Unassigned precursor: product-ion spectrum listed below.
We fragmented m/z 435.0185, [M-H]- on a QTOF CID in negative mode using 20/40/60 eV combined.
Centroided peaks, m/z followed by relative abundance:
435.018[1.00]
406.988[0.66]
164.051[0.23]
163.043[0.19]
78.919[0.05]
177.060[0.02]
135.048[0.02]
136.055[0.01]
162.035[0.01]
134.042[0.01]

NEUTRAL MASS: 436.0256
PRECURSOR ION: C19H17BrFN2O2S-
FRAGMENTS: 406.988 C17H13BrFN2O2S-, 164.051 C9H7FNO-, 163.043 C9H6FNO-, 78.919 Br-
NEUTRAL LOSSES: C2H4 (ethylene) to 406.988
DIAGNOSTIC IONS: 78.919 = bromide
FORMULA: C19H18BrFN2O2S
RDBE: 11
GROUPS: amide, lactam, benzene ring, thiophene, aryl fluoride, aryl bromide
SMILES: O=C1CCc2cc(C(=O)NCC3(c4ccc(Br)s4)CCC3)c(F)cc2N1
NAME: N-{[1-(5-bromothiophen-2-yl)cyclobutyl]methyl}-7-fluoro-2-oxo-1,2,3,4-tetrahydroquinoline-6-carboxamide
